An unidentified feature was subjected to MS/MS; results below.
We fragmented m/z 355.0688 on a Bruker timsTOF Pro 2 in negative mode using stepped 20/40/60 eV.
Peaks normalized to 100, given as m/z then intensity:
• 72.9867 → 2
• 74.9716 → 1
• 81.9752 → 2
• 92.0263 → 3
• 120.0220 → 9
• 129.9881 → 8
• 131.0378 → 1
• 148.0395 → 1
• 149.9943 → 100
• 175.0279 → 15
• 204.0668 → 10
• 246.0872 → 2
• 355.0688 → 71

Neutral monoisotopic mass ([M-H]-): 355.0688 + 1.0073 = 356.0761 Da
Candidates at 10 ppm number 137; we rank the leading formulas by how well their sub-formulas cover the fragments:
C16H18ClFN2O2S -0.2 ppm, 100%
C15H18FN2O3PS +0.3 ppm, 100%
C11H15F3N4O4S -1.5 ppm, 100%
C14H14F2N4O3S +1.7 ppm, 100%
C12H19F2N2O4PS -2.9 ppm, 100%
Candidates C14H14F2N4O3S and C11H15F3N4O4S explain the spectrum equally; C14H14F2N4O3S is correct (+1.7 ppm, RDBE 9).
Interpreting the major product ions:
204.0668 C11H10NO3-, loss of C3H3F2N3S
149.9943 C3H2F2N3S-, loss of C11H11NO3
129.9881 C3HFN3S-, loss of C11H12FNO3
Fragment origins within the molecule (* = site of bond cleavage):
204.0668 *C(=O)CNC(=O)c1ccc(OCC)cc1
149.9943 *Nc1nnc(C(F)F)s1
Taken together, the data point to CCOc1ccc(C(=O)NCC(=O)Nc2nnc(C(F)F)s2)cc1 (C14H14F2N4O3S).
